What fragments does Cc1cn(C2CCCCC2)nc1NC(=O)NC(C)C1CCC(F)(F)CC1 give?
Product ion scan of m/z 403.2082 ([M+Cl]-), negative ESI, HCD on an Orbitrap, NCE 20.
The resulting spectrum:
178.1342 148 C10H16N3-
335.0535 220
357.0379 118
367.2310 584 C19H29F2N4O-
403.2083 999
